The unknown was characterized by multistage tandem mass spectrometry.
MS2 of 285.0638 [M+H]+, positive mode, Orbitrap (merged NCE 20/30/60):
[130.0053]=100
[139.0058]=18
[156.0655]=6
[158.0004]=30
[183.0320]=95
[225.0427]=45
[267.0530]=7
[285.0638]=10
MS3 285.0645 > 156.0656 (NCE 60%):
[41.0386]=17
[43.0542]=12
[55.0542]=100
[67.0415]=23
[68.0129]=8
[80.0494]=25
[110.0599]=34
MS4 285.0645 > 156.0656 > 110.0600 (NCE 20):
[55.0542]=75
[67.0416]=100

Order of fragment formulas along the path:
C12H14ClN2O4+ -(C5H4ClNO)-> C7H10NO3+ -(CH2O2)-> C6H8NO+
1. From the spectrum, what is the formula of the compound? C12H13ClN2O4
2. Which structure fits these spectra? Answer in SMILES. O=C(O)CC1COCCN1C(=O)c1ccc(Cl)cn1
3. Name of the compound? 2-[4-(5-chloropyridine-2-carbonyl)morpholin-3-yl]acetic acid
